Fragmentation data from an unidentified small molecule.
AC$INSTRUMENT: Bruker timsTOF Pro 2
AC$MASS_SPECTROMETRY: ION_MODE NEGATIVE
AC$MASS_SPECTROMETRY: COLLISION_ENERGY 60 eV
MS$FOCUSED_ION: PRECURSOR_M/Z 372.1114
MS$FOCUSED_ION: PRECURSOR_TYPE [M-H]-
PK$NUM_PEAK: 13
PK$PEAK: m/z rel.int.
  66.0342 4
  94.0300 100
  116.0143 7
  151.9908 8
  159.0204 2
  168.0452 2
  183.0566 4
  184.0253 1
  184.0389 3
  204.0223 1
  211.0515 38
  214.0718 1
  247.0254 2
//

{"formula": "C19H20ClN3O3", "smiles": "O=C(Nc1ccc(Cl)c(C(=O)NC2CCCCC2)c1)c1cc[nH]c(=O)c1"}
